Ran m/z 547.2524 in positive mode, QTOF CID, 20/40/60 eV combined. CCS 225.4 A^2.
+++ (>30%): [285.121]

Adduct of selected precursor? [2M+Na]+
Which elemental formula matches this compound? C14H18N2O3
Key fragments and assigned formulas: 285.121 C14H18N2NaO3+
